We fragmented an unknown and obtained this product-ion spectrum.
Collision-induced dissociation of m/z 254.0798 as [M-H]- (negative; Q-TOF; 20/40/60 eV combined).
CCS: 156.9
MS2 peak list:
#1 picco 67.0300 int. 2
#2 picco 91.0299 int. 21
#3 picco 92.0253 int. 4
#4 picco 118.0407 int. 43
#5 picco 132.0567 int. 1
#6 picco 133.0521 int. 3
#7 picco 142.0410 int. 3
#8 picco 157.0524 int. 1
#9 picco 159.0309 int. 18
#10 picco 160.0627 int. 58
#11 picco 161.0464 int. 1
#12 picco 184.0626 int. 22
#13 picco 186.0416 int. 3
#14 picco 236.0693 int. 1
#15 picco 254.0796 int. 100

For [M-H]- the neutral molecule weighs 254.0798 + 1.0073 = 255.0871.
Of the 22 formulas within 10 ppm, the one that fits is C11H9N7O (+0.9 ppm, RDBE 11).
Fragment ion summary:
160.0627 C7H6N5-, loss of C4H2N2O
92.0253 C4H2N3-, loss of C7H6N4O
91.0299 C5H3N2-, loss of C6H5N5O
Which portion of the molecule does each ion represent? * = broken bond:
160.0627 *Nc1ccc(-n2cncn2)cn1
91.0299 *Nc1ccc(*)cn1
What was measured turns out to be O=C(Nc1ccc(-n2cncn2)cn1)c1cc[nH]n1, i.e. C11H9N7O.
